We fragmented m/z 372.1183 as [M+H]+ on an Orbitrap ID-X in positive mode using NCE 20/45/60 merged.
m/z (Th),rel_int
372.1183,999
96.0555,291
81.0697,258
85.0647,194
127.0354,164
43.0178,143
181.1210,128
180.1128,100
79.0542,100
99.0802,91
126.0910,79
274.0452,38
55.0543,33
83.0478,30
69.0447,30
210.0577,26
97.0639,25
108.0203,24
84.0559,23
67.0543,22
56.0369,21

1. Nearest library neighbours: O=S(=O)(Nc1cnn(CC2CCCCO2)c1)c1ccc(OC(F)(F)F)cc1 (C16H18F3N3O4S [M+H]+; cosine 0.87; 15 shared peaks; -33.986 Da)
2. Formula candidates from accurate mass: C21H22ClNOS (-0.1 ppm), C12H23F5NO2PS (+0.8 ppm), C16H19F2N3O3S (-1.3 ppm); 56 CHNOPSFCl formulas within 5 ppm
3. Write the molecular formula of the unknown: C16H19F2N3O3S
4. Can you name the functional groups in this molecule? sulfonamide; benzene ring; pyrazole; aryl fluoride
5. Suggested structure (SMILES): O=S(=O)(Cc1cc(F)ccc1F)Nc1cnn(CC2CCCCO2)c1
